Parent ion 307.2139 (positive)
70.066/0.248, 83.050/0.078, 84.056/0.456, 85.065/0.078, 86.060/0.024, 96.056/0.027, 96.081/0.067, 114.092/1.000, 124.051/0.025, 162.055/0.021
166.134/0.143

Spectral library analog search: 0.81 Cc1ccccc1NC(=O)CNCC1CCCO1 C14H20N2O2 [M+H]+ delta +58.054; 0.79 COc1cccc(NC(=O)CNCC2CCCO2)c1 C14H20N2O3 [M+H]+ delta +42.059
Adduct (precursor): [M+H]+
Give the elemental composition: C16H26N4O2
Product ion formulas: 166.134 C9H16N3+, 114.092 C6H12NO+, 85.065 C5H9O+, 84.056 C3H6N3+, 70.066 C4H8N+
SMILES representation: O=C(CNCC1CCCO1)Nc1ccnn1C1CCCCC1
Instrument: Bruker timsTOF Pro 2
CE: 40 eV
